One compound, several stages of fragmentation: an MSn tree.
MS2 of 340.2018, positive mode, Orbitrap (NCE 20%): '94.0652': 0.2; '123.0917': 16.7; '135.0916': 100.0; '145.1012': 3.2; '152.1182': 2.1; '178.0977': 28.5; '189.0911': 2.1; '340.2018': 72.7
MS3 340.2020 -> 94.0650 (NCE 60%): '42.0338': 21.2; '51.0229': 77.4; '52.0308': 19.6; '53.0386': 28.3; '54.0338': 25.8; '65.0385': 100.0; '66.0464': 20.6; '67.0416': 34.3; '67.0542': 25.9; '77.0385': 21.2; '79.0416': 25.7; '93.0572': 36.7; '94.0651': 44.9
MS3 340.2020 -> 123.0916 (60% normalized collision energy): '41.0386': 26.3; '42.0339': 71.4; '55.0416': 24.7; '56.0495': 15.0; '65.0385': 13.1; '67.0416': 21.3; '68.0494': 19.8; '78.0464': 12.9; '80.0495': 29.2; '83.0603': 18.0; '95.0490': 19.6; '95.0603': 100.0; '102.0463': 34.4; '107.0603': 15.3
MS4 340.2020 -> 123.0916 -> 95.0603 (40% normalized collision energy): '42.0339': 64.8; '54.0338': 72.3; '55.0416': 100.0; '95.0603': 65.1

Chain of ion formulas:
C20H26N3O2+ -(C14H18N2O2)-> C6H8N+
C20H26N3O2+ -(C13H15NO2)-> C7H11N2+ -(C2H4)-> C5H7N2+
Question: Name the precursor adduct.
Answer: [M+H]+
Question: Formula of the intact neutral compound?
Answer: C20H25N3O2
Question: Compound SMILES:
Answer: Cn1nc(C2CC2)cc1CNC(=O)C1CCCOC1c1ccccc1
